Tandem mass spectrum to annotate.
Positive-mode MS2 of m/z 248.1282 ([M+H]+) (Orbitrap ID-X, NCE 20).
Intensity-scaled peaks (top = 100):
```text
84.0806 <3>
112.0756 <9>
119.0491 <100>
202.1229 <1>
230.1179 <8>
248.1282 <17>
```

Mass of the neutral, [M+H]+ basis: 248.1282 - 1.0073 = 247.1209 Da
Accurate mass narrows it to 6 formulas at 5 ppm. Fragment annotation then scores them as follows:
C14H17NO3 +0.3 ppm, 100%
C7H17N7OS -2.5 ppm, 16%
C9H18ClN5O +3.8 ppm, 10%
C11H18FNO4 -4.3 ppm, 16%
Under C14H17NO3, m/z 119.0491 reads as C8H7O+; under C7H17N7OS it has no valid formula.
Fragment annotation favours C14H17NO3, with a +0.3 ppm error and RDBE of 7.
Given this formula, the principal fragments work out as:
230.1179 C14H16NO2+, loss of water (H2O)
119.0491 C8H7O+, loss of C6H11NO2
112.0756 C6H10NO+, loss of C8H8O2
Structural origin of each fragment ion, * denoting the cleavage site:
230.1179 *C(=O)C1CCCN(C(=O)c2ccc(C)cc2)C1
119.0491 *C(=O)c1ccc(C)cc1
Pretty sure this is 1-(4-methylbenzoyl)piperidine-3-carboxylic acid, C14H17NO3, SMILES Cc1ccc(C(=O)N2CCCC(C(=O)O)C2)cc1.
